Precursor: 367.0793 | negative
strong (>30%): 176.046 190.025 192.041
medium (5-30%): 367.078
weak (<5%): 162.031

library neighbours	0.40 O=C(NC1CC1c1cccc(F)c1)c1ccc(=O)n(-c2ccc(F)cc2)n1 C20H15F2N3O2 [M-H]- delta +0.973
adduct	[M-H]-
neutral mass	368.0869
candidate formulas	C16H12N6O5 (-0.9 ppm), C9H17F4N4O5P (-1.9 ppm), C22H10F2N4 (-2.1 ppm); 75 CHNOPSFCl formulas within 5 ppm
formula	C16H12N6O5
precursor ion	C16H11N6O5-
class	Benzimidazoles
smiles	O=[N+]([O-])c1ccc2nc(COCc3nc4ccc([N+](=O)[O-])cc4[nH]3)[nH]c2c1
instrument	Orbitrap ID-X
collision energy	30% (normalized)
